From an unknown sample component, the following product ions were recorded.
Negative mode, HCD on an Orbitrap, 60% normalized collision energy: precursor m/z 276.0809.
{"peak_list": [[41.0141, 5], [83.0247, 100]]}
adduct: [M-H]-
neutral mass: 277.0885
precursor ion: C13H14N3O2S-
fragments: 83.0247 C3H3N2O-; 41.0141 CHN2-
formula: C13H15N3O2S
rdbe: 8
class: Benzene and substituted derivatives
groups: amide; thioether; benzene ring
smiles: CC(=O)NC1=NN(C(C)=O)C(C)(c2ccccc2)S1
